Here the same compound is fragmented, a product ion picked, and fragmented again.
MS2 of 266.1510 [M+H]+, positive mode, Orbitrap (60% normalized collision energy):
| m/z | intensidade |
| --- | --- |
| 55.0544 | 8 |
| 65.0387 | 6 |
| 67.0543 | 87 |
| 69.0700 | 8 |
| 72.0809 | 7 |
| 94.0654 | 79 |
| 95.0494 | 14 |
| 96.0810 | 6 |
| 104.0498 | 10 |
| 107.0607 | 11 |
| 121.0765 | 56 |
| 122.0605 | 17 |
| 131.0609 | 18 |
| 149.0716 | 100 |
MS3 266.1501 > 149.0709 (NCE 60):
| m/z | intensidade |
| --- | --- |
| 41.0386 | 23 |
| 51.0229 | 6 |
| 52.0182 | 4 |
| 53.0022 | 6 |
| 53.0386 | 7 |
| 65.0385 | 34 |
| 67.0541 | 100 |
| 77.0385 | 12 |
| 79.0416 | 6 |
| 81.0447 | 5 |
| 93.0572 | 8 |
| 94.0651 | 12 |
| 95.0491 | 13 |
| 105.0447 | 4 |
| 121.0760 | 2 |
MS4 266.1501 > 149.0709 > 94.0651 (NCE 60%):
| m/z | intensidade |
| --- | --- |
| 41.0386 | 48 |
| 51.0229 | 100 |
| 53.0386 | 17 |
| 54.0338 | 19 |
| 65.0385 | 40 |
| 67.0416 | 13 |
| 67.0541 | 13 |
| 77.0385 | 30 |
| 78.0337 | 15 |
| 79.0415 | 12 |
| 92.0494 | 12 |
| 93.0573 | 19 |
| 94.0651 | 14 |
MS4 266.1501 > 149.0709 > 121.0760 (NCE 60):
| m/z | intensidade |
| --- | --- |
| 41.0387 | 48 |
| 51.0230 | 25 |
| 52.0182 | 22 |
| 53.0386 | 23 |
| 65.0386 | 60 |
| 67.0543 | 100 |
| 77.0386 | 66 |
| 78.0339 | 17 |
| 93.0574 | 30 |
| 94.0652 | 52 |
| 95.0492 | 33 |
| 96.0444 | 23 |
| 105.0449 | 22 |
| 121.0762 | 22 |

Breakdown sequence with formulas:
C13H20N3O3+ -(C5H11NO2)-> C8H9N2O+ -(C2HNO)-> C6H8N+
C13H20N3O3+ -(C5H11NO2)-> C8H9N2O+ -(CO)-> C7H9N2+
- Chemical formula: C13H19N3O3
- 2D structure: CC(C)c1ncncc1C(=O)NCC(C)(C)C(=O)O
